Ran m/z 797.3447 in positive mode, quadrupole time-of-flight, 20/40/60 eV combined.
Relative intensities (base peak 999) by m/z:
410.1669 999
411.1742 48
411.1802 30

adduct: [2M+Na]+
formula: C18H24F3N3O3
precursor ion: C36H48F6N6NaO6+
